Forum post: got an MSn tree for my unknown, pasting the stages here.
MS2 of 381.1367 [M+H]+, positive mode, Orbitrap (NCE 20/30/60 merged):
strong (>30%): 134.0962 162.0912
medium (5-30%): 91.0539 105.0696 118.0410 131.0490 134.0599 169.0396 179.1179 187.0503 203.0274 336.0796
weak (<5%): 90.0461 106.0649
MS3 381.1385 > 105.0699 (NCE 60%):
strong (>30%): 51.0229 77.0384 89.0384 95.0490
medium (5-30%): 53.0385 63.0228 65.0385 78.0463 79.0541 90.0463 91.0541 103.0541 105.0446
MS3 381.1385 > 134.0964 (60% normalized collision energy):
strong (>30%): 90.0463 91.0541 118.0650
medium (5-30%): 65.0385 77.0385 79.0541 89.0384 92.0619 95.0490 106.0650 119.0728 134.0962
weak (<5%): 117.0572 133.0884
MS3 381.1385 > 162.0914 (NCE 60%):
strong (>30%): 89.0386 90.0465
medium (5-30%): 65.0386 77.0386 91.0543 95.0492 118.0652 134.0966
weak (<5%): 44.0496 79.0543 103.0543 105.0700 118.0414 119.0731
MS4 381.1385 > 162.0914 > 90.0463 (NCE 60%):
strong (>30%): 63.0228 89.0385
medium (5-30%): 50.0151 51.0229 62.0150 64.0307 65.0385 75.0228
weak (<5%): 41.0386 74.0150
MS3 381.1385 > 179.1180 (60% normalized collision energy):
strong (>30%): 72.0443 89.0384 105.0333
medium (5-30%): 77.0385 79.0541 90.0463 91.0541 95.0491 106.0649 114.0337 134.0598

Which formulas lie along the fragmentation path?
C20H21N4O2S+ -(C11H9N3O2S)-> C9H12N+
C20H21N4O2S+ -(C10H9N3OS)-> C10H12NO+ -(C3H6NO)-> C7H6+
C20H21N4O2S+ -(C10H6N2OS)-> C10H15N2O+
FORMULA: C20H20N4O2S
SMILES: CN(C)C(=O)c1ccc(CNC(=O)c2ncsc2Nc2ccccc2)cc1
